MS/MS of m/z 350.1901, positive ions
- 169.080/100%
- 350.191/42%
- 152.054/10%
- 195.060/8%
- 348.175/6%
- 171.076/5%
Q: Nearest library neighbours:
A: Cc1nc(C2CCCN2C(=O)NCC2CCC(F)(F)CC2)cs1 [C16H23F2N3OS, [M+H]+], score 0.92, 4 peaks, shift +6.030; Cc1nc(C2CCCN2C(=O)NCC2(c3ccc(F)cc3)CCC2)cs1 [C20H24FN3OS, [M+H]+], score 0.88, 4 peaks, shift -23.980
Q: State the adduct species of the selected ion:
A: [M+H]+
Q: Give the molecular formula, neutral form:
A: C18H27N3O2S
Q: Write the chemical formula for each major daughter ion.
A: 195.060 C9H11N2OS+, 169.080 C8H13N2S+, 152.054 C8H10NS+
Q: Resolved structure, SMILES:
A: Cc1nc(C2CCCN2C(=O)NC2CCCC23CCOCC3)cs1
Q: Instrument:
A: Bruker timsTOF Pro 2
Q: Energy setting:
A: 20 eV
Q: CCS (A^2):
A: 186.2
